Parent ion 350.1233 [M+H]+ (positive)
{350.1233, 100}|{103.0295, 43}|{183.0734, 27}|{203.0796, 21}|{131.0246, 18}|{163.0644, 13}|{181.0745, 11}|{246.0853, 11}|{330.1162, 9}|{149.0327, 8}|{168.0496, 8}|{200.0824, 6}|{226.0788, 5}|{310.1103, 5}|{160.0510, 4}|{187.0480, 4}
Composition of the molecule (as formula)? C16H14F3N5O
Which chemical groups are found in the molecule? amide; nitrile; pyridine; imidazole; trifluoromethyl
Structure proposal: N#Cc1ccc(C(=O)NCC2CCc3nc(C(F)(F)F)cn3C2)nc1
Instrument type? Bruker timsTOF Pro 2
Energy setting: 20/40/60 eV combined
CCS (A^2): 180.9
